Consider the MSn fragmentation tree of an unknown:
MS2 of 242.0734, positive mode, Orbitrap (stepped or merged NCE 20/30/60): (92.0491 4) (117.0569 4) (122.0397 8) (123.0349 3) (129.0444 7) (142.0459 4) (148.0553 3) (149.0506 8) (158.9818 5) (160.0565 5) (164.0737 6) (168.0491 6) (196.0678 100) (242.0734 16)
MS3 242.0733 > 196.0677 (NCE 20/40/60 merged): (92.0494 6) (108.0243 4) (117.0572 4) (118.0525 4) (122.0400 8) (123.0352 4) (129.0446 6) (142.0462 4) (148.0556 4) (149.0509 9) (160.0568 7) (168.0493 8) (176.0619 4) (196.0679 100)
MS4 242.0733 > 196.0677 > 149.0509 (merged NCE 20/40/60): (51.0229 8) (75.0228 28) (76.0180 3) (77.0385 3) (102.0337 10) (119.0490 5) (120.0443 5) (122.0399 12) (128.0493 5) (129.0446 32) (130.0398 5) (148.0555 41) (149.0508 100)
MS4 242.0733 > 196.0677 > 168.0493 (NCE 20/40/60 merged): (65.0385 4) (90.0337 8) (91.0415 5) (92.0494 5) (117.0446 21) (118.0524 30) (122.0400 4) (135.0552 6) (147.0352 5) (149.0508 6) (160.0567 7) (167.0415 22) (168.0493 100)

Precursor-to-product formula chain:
C10H10F2N3O2+ -(CH2O2)-> C9H8F2N3+ -(CH2FN)-> C8H6FN2+
C10H10F2N3O2+ -(CH2O2)-> C9H8F2N3+ -(CH2N)-> C8H6F2N2+
Q: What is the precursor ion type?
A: [M+H]+
Q: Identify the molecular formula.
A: C10H9F2N3O2
Q: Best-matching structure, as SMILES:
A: FC(F)c1ccc2c(C)nn(CC(=O)O)c2n1
